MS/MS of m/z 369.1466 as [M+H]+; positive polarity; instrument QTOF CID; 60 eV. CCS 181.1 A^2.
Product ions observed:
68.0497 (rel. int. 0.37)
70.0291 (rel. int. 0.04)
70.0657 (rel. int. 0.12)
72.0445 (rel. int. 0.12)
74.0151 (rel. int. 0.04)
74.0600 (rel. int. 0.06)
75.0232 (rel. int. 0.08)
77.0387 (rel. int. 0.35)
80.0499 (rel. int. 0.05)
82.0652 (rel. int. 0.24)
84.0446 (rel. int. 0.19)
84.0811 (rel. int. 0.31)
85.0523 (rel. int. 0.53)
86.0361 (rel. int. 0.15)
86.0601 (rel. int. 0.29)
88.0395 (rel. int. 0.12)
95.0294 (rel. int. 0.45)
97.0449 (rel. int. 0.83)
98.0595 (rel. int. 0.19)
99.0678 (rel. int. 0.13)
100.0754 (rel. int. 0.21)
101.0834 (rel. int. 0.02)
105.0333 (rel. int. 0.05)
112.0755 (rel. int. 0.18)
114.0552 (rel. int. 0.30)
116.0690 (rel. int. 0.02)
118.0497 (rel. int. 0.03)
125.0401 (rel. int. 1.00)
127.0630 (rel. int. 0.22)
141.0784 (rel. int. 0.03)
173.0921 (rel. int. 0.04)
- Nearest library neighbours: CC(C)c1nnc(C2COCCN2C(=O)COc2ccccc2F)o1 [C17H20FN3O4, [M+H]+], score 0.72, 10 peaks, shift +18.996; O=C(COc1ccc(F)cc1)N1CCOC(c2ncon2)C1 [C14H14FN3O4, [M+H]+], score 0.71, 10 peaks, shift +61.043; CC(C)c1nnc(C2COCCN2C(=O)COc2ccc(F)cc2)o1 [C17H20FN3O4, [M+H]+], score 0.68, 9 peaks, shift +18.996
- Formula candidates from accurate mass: C14H22F2N2O7 (-0.5 ppm), C17H27ClF2O2S (+1.3 ppm), C23H19F3O (+1.4 ppm), C17H21FN2O6 (+2.6 ppm), C16H29ClO5S (-8.4 ppm); 98 CHNOPSFCl formulas within 10 ppm
- Molecular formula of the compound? C17H21FN2O6
- Which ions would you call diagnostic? 100.0754 = methylene-morpholinium, 77.0387 = phenyl
- What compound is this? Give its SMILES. CC(=O)N(CC(=O)O)CC1CN(C(=O)COc2ccccc2F)CCO1
